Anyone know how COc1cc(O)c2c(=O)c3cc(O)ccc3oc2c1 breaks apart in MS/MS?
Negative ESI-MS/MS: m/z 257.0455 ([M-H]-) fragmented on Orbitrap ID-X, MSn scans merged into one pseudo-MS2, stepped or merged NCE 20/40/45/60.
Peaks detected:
**major [above 30% of base peak]** 242.022
**moderate [5-30%]** 158.037; 172.017; 186.032; 214.027; 257.045
**minor [below 5%]** 116.027; 130.042; 132.022; 144.022; 160.017; 170.037; 185.024
